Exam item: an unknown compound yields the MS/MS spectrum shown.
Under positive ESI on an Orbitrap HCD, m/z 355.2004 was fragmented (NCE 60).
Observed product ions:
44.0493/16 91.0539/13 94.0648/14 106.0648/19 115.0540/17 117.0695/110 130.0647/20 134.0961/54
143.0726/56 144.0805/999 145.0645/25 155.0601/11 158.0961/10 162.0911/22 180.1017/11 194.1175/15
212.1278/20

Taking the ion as [M+H]+, the neutral mass is 355.2004 - 1.0073 = 354.1931 Da.
Got 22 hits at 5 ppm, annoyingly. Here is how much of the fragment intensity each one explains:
C15H27N6O2P -0.5 ppm, 98%
C14H23FN8O2 +0.9 ppm, 98%
C21H26N2O3 -3.4 ppm, 100%
Top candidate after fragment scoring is C21H26N2O3 at -3.4 ppm with RDBE 10.
MS2 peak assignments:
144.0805 C10H10N+, loss of C11H17NO3
143.0726 C10H9N+, loss of C11H18NO3
134.0961 C9H12N+, loss of C12H15NO3
117.0695 C9H9+, loss of C12H18N2O3
The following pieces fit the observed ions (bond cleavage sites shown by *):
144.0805 *CCc1c(*)[nH]c2ccccc12
143.0726 *CCc1c(*)[nH]c2ccccc12
npclassifier: Alkaloids; Tryptophan alkaloids; Yohimbine-like alkaloids
What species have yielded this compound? Catharanthus roseus, Rauvolfia serpentina, Uncaria callophylla, Catharanthus lanceus and others
Conclusion: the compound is COC(=O)C1C(O)CCC2CN3CCc4c([nH]c5ccccc45)C3CC21, formula C21H26N2O3.
